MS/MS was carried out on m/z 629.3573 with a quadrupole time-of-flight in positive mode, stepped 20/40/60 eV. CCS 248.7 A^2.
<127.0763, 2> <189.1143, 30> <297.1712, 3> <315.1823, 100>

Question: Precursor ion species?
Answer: [2M+H]+
Question: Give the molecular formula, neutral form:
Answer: C17H22N4O2
Question: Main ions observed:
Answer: 315.1823 C17H23N4O2+, 189.1143 C10H13N4+
Question: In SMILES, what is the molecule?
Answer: CCn1cnnc1-c1cccc(NC(=O)CCC2CCCO2)c1
Question: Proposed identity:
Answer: N-[3-(4-ethyl-4H-1,2,4-triazol-3-yl)phenyl]-3-(oxolan-2-yl)propanamide
